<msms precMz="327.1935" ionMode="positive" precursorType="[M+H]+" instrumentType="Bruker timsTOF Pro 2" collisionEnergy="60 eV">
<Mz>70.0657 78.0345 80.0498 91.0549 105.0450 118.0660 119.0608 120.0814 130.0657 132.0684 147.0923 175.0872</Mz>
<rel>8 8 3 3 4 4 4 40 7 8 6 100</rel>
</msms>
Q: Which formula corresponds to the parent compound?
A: C17H22N6O
Q: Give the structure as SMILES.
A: CCc1nnc2n1CCN(C(=O)c1ccc(N3CCCC3)nc1)C2
